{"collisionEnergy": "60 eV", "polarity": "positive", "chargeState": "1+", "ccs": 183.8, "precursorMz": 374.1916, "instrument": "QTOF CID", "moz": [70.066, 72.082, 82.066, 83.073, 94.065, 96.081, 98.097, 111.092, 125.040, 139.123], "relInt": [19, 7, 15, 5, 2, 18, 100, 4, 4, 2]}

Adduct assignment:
[M+H]+
Neutral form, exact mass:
373.1835
What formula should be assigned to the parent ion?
C17H29FN3O3S+
Key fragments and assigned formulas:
98.097 C6H12N+, 96.081 C6H10N+, 70.066 C4H8N+
Any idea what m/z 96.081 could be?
C6H10N+
Determine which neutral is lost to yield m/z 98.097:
C11H17FN2O3S
Suggest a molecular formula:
C17H28FN3O3S
What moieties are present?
methoxy, tertiary amine, sulfonamide, benzene ring, piperidine, aryl fluoride
SMILES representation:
COc1cccc(S(=O)(=O)N(CCN(C)C)C2CCN(C)CC2)c1F
